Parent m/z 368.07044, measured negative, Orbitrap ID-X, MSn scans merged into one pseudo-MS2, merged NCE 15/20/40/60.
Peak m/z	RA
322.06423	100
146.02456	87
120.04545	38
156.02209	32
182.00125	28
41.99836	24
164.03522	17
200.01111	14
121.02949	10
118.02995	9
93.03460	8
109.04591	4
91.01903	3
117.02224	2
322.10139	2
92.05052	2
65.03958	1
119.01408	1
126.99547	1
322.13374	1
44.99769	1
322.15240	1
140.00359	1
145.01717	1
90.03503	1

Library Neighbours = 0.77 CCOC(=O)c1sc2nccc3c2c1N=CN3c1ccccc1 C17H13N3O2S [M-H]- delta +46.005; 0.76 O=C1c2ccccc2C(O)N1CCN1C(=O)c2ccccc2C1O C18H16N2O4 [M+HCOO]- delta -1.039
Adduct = [M+HCOO]-
Formula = C16H15ClFNO3
Neutral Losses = CH2O2 (formic acid from the adduct) to 322.06423
Smiles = c1cc(CCOC(=O)NCc2ccc(Cl)c(O)c2)ccc1F
Name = 4-FLUOROPHENETHYL 4-CHLORO-3-HYDROXYBENZYLCARBAMATE
